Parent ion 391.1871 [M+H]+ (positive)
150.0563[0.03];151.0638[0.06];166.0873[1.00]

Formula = C20H26N2O6
Smiles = COc1cc(N2CC(C(=O)NC3CCC(C(=O)O)CC3)CC2=O)ccc1OC
Instrument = Bruker timsTOF Pro 2
Collision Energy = 40 eV
Ccs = 205.9
